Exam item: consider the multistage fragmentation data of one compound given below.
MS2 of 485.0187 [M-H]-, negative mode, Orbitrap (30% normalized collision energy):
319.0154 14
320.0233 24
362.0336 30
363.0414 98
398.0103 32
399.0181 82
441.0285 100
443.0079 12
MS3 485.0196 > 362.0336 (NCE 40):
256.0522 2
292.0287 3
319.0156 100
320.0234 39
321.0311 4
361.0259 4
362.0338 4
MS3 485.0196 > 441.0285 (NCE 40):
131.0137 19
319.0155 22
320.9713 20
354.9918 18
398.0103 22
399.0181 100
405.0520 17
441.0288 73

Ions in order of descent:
C24H15Cl2O7- -(C3H4ClO3)-> C21H11ClO4-
C24H15Cl2O7- -(CO2)-> C23H15Cl2O5-
{"formula": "C24H16Cl2O7", "smiles": "CC(=O)Oc1cc2c(cc1Cl)C(c1ccccc1C(=O)O)c1cc(Cl)c(OC(C)=O)cc1O2"}
